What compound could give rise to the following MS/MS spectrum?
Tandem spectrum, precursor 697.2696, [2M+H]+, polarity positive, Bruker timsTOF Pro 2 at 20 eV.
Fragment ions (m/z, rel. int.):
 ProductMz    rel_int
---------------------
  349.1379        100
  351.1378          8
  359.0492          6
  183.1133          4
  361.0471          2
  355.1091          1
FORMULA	C18H21FN2O2S
NAME	1-(cyclopropylmethyl)-N-(8-fluoro-3,4-dihydro-2H-1-benzothiopyran-4-yl)-5-oxopyrrolidine-3-carboxamide
SMILES	C(C1CC1)N1CC(C(=O)NC2CCSc3c(F)cccc32)CC1=O
